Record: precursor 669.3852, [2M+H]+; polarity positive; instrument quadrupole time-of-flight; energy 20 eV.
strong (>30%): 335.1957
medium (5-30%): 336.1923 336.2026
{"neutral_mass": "334.1893", "formula": "C18H26N2O4"}
